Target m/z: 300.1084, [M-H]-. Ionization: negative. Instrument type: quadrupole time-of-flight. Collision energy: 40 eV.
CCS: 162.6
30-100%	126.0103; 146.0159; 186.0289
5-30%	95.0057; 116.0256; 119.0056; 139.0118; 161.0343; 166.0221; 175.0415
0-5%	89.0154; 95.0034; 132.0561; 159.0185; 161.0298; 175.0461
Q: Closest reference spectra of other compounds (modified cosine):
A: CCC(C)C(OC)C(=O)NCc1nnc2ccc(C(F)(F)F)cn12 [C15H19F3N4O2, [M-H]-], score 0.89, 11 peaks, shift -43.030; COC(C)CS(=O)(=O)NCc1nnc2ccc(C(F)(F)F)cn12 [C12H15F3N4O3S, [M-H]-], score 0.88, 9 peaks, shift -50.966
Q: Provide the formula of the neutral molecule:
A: C12H14F3N5O
Q: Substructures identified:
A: urea, pyridine, trifluoromethyl
Q: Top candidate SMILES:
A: CC(C)NC(=O)NCc1nnc2ccc(C(F)(F)F)cn12
Q: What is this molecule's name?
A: 3-(propan-2-yl)-1-{[6-(trifluoromethyl)-[1,2,4]triazolo[4,3-a]pyridin-3-yl]methyl}urea
